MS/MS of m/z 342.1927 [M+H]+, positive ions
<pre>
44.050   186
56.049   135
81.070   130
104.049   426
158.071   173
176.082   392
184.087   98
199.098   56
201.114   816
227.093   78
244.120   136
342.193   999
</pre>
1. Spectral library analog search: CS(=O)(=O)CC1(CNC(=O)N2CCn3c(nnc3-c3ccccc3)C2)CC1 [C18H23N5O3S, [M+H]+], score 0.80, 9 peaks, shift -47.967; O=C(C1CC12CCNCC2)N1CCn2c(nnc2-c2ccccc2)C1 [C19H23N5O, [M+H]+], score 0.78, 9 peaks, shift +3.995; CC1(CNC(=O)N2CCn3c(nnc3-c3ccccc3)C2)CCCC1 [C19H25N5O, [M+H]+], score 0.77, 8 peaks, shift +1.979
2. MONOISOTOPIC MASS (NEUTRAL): 341.1852
3. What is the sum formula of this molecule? C18H23N5O2
4. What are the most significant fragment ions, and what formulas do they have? 244.120 C12H14N5O+, 201.114 C11H13N4+, 158.071 C9H8N3+, 104.049 C7H6N+, 44.050 C2H6N+
5. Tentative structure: O=C(NC1CCC(O)CC1)N1CCn2c(nnc2-c2ccccc2)C1
6. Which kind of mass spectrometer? Orbitrap ID-X
7. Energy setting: merged NCE 20/45/60
